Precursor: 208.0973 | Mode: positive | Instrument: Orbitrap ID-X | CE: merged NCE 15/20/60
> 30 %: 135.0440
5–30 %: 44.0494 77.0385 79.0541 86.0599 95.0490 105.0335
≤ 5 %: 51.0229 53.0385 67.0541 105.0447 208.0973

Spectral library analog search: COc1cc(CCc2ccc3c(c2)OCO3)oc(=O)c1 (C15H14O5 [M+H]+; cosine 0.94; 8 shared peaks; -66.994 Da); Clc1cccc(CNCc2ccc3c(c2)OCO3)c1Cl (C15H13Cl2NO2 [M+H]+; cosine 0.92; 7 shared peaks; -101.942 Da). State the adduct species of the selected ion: [M+H]+. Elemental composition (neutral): C11H13NO3. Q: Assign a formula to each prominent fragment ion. 135.0440 C8H7O2+, 105.0335 C7H5O+, 95.0490 C6H7O+, 86.0599 C4H8NO+, 79.0541 C6H7+, 77.0385 C6H5+, 44.0494 C2H6N+. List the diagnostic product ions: 135.0440 = methylenedioxybenzyl or methoxybenzoyl, 77.0385 = phenyl. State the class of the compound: Organoheterocyclic compounds > Benzodioxoles. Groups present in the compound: amide; benzene ring. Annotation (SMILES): CC(=O)N(C)Cc1ccc2c(c1)OCO2.
